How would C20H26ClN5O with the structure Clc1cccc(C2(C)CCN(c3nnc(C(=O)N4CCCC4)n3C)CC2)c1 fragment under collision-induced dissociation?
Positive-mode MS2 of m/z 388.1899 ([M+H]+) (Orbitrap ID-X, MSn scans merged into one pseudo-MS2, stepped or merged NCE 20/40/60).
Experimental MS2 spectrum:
388.1895 = 100; 233.0842 = 15; 208.1194 = 24; 179.0623 = 11; 151.0310 = 8; 139.0310 = 10; 128.0619 = 7; 125.0152 = 16; 98.0600 = 37; 70.0651 = 11; 55.0542 = 39
